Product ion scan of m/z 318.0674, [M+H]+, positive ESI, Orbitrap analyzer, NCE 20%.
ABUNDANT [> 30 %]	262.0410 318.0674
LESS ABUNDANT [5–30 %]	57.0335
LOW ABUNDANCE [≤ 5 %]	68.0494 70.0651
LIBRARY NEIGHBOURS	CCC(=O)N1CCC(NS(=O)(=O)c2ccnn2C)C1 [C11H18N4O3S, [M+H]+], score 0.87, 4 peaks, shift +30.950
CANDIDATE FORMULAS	C12H16ClN3O3S (+0.1 ppm), C11H16N3O4PS (+0.7 ppm), C8H6F3N9O2 (+1.5 ppm), C9H17ClFN3O4S (-3.5 ppm); 34 CHNOPSFCl formulas within 5 ppm
FORMULA	C12H16ClN3O3S
DIAGNOSTIC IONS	70.0651 = pyrrolinium (proline/pyrrolidine immonium)
SMILES	CCC(=O)N1CCC(NS(=O)(=O)c2cncc(Cl)c2)C1
